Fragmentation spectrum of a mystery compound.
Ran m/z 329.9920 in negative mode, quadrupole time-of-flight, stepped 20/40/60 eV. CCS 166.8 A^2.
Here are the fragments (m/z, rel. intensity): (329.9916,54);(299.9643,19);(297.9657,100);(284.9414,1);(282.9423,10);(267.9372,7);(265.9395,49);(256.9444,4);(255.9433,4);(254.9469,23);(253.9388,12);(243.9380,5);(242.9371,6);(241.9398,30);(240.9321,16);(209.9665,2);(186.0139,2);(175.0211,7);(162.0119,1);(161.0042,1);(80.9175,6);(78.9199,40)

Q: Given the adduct [M-H]-, what is the neutral mass? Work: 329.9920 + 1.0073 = 330.9993 Da.
Allowing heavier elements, C11H14BrN3O2S fits at +0.8 ppm (RDBE 6).
Fragment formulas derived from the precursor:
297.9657 C10H9BrN3OS-, loss of methanol (CH4O)
265.9395 C9H5BrN3S-, loss of C2H8O2
253.9388 C8H5BrN3S-, loss of C3H8O2
241.9398 C7H5BrN3S-, loss of C4H8O2
78.9199 Br-, loss of C11H13N3O2S; bromide
Structure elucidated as COC(CSc1nc2cc(Br)c(C)nc2[nH]1)OC; its formula is C11H14BrN3O2S.
Remember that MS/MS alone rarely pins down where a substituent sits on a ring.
